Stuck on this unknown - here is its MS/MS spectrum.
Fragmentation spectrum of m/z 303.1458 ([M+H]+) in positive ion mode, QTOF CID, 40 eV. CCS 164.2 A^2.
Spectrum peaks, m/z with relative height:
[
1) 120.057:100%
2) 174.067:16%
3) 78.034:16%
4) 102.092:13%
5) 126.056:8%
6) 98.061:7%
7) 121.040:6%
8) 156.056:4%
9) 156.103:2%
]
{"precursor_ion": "C15H19N4O3+", "fragments": "174.067 C9H8N3O+; 126.056 C6H8NO2+; 120.057 C6H6N3+; 102.092 C5H12NO+; 78.034 C5H4N+", "formula": "C15H18N4O3", "groups": "amide, pyridine, morpholine", "smiles": "CC1COCCN1C(=O)CCc1nc(-c2ccccn2)no1"}
